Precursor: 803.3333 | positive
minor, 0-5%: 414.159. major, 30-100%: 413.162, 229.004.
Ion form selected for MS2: [2M+Na]+. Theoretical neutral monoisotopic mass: 390.1726. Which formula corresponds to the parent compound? C19H26N4O3S. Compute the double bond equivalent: 9. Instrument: Bruker timsTOF Pro 2. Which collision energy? 20/40/60 eV combined. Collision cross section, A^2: 289.6.
